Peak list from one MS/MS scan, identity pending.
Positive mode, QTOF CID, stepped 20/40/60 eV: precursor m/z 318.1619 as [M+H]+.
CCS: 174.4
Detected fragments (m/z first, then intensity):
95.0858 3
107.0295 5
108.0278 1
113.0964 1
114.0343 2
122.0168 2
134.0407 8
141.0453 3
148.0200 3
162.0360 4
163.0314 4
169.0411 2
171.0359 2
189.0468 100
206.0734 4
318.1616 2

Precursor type [M+H]+; M(neutral) = 318.1619 - 1.0073 = 317.1546 Da.
Searched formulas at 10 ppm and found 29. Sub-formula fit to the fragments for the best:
C19H24ClNO -0.1 ppm, 84%
C18H24NO2P +0.5 ppm, 86%
C17H20FN3O2 +2.1 ppm, 99%
C20H19N3O +5.7 ppm, 89%
Anyone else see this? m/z 134.0407 fits C8H5FN+ from C17H20FN3O2 but nothing from C20H19N3O.
Highest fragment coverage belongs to C17H20FN3O2, which deviates by +2.1 ppm and has RDBE 9.
Going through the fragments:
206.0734 C10H9FN3O+, loss of C7H12O
189.0468 C10H6FN2O+, loss of C7H15NO
162.0360 C9H5FNO+, loss of C8H16N2O
134.0407 C8H5FN+, loss of C9H16N2O2
107.0295 C7H4F+, loss of C10H17N3O2
Assign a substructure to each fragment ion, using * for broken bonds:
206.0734 *NC(=O)c1c(F)cccc1-n1cccn1
189.0468 *C(=O)c1c(F)cccc1-n1cccn1
Our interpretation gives N-(2,2-dimethyloxan-4-yl)-2-fluoro-6-(1H-pyrazol-1-yl)benzamide (C17H20FN3O2): CC1(C)CC(NC(=O)c2c(F)cccc2-n2cccn2)CCO1
